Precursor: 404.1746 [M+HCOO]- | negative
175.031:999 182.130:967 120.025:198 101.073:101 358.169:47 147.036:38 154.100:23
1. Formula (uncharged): C18H22FN5O2
2. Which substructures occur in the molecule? nitrile, urea, benzene ring, piperidine, aryl fluoride
3. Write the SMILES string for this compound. CC(C)N1C(=O)NC2CN(C(=O)NCc3ccc(C#N)c(F)c3)CCC21
4. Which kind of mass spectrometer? Bruker timsTOF Pro 2
5. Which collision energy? 40 eV
6. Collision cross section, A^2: 194.7
